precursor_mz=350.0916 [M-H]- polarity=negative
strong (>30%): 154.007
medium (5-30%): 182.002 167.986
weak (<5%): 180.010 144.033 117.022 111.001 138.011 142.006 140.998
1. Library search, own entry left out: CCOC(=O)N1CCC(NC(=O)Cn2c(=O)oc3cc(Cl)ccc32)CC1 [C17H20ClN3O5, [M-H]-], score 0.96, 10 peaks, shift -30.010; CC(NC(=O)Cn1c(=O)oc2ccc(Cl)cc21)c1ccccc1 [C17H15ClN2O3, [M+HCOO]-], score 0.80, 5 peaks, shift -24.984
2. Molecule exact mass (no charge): 351.0986
3. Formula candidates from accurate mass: C16H18ClN3O4 (+0.8 ppm), C13H15FN7O2P (-5.7 ppm), C15H15F2N5OS (+6.7 ppm); 95 CHNOPSFCl formulas within 10 ppm
4. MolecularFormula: C16H18ClN3O4
5. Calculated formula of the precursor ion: C16H17ClN3O4-
6. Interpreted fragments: 182.002 C8H5ClNO2-, 167.986 C7H3ClNO2-, 154.007 C7H5ClNO-, 142.006 C6H5ClNO-, 138.011 C7H5ClN-
7. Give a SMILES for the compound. C(C(=O)NC1CCN(C(C)=O)CC1)n1c(=O)oc2cc(Cl)ccc21
8. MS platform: Bruker timsTOF Pro 2
9. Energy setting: 40 eV
10. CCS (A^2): 186.7
